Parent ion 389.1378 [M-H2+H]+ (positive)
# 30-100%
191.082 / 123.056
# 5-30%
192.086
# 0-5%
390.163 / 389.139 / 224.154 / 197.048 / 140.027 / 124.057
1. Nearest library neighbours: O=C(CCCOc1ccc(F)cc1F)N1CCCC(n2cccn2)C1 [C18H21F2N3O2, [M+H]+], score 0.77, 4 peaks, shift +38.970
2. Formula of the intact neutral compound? C19H23ClN4O3
3. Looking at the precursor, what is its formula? C19H22ClN4O3+
4. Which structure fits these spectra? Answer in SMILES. Cc1c(C2OCCC2C(=O)N(C)CC(=O)Nc2cccc(Cl)c2)cnn1C
5. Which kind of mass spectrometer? Bruker timsTOF Pro 2
6. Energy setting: stepped 20/40/60 eV
7. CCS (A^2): 194.5
